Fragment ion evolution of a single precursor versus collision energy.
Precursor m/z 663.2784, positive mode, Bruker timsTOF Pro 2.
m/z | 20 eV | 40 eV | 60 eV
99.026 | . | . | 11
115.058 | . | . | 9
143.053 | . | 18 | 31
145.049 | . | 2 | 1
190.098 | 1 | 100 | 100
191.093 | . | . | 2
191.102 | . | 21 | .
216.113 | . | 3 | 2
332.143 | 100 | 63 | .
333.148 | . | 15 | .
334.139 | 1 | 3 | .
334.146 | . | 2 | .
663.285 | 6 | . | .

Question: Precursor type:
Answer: [2M+H]+
Question: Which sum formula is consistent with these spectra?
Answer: C17H21N3O2S
Question: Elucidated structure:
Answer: Cc1c[nH]c(=O)n1-c1cccc(NC(=O)CC2CCSCC2)c1
